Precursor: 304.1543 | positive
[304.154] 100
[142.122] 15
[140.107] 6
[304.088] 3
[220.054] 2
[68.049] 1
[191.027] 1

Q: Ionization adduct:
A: [M+H]+
Q: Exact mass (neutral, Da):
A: 303.1471
Q: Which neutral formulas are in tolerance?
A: C17H21NO4 (-0.1 ppm), C8H23FN5O4P (-0.5 ppm), C9H23ClFN5O3 (-1.1 ppm), C11H22N5O3P (+3.3 ppm), C18H17N5 (-4.5 ppm); 14 CHNOPSFCl formulas within 5 ppm
Q: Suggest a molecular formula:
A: C17H21NO4
Q: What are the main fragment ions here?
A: 142.122 C8H16NO+, 140.107 C8H14NO+
Q: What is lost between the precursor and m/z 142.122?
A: C9H6O3
Q: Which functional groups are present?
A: amide, methoxy, benzene ring, piperidine, pyrrolidine
Q: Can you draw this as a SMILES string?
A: COC1CC2CCC(C1)N2C(=O)Cc1ccc2c(c1)OCO2
Q: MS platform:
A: Orbitrap ID-X
Q: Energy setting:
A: 20% (normalized)
